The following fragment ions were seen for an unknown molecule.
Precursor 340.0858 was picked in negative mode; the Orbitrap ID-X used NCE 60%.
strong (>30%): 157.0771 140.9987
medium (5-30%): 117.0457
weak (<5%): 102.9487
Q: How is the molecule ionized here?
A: [M-H]-
Q: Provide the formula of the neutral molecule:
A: C18H16ClN3O2
Q: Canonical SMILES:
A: COc1ccc(Cl)cc1NC(=O)Nc1cc(C)nc2ccccc12
